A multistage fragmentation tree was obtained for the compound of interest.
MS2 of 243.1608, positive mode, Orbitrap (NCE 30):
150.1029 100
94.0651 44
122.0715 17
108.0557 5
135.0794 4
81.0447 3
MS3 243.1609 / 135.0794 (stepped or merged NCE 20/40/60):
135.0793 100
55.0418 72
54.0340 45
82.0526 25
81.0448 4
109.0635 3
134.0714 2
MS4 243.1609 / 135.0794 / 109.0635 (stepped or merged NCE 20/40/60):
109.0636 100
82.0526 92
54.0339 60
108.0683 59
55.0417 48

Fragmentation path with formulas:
C14H19N4+, minus C7H10N gives C7H9N3+, minus C2H2 gives C5H7N3+
- Adduct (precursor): [M]+
- Write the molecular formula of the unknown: C14H19N4+
- What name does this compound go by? amprolium
- Elucidated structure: CCCc1ncc(C[n+]2ccccc2C)c(N)n1
